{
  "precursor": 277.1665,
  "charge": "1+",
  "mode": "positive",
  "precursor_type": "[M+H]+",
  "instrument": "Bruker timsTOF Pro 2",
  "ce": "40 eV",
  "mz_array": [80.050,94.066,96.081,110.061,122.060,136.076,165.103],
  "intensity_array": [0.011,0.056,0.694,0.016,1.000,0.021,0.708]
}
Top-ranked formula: C14H20N4O2
Structure, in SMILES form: CC(C)c1noc(CN2CCC(c3ncco3)CC2)n1
Name: 4-(1,3-oxazol-2-yl)-1-{[3-(propan-2-yl)-1,2,4-oxadiazol-5-yl]methyl}piperidine
